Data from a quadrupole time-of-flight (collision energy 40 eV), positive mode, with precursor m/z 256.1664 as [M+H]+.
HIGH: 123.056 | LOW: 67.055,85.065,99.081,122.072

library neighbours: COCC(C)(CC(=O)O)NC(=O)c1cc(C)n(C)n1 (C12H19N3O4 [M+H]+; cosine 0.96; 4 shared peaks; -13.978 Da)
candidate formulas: C12H21N3O3 (+3.3 ppm), C10H23F2N3S (+4.1 ppm), C7H22ClN7O (+6.6 ppm); 6 CHNOPSFCl formulas within 10 ppm
formula: C12H21N3O3
smiles: COCC(C)(CCO)NC(=O)c1n[nH]c(C)c1C
name: N-(4-hydroxy-1-methoxy-2-methylbutan-2-yl)-4,5-dimethyl-1H-pyrazole-3-carboxamide
